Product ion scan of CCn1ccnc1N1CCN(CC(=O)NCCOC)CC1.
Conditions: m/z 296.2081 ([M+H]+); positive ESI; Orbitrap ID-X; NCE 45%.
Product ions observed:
70.0648 7 C4H8N+
80.0491 5 C5H6N+
82.0648 42 C5H8N+
112.0866 100 C5H10N3+
136.0866 34 C7H10N3+
138.1023 32 C7H12N3+
193.1446 54 C10H17N4+
296.2084 13 C14H26N5O2+
